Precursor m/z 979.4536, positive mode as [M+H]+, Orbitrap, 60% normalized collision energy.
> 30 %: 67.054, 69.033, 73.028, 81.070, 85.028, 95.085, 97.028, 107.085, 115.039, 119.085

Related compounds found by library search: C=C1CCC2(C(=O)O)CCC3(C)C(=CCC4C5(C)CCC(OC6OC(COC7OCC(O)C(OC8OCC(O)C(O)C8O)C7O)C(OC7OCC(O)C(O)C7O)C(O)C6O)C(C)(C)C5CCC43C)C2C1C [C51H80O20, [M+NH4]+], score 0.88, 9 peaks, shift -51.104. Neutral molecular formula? C46H74O20S. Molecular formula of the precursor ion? C46H75O20S+. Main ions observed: 97.028 C5H5O2+; 95.085 C7H11+; 85.028 C4H5O2+; 73.028 C3H5O2+; 69.033 C4H5O+. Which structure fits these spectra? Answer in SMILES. CC(C)=CC1COC23CC4(CO2)C(CCC2C5(C)CCC(OC6OCC(O)C(OC7OC(COS(=O)(=O)O)C(O)C(O)C7O)C6OC6OC(CO)C(O)C6O)C(C)(C)C5CCC24C)C3C1(C)O. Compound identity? Bacopaside I. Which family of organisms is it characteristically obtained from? Plantaginaceae.
